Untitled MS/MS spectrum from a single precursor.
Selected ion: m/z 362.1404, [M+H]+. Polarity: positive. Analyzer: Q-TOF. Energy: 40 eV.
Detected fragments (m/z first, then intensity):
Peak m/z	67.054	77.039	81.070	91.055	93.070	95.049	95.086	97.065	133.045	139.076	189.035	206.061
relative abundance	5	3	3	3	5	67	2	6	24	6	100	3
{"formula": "C19H20FNO5", "smiles": "O=C(NCC(C(=O)O)C1CCOCC1)c1ccc(-c2ccc(F)cc2)o1"}
